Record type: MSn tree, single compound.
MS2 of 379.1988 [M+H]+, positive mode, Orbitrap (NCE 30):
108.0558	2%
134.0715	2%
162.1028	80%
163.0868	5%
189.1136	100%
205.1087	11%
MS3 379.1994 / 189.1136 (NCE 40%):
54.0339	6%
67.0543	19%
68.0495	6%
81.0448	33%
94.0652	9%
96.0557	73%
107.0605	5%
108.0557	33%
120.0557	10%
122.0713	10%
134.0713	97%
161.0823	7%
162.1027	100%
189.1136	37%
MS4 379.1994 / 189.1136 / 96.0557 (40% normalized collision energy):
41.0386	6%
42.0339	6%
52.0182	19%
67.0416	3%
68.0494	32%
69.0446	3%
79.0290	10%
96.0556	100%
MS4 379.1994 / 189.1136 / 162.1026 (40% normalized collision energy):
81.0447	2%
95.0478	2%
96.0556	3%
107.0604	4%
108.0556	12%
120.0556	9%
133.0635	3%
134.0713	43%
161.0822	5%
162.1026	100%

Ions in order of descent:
C19H23N8O+, minus C9H10N4O gives C10H13N4+, minus C6H7N gives C4H6N3+
C19H23N8O+, minus C9H10N4O gives C10H13N4+, minus CHN gives C9H12N3+
{"formula": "C19H22N8O", "smiles": "Cc1ccc(-c2nnn(CC(=O)NC3CCCN(c4cccnn4)C3)n2)cc1"}
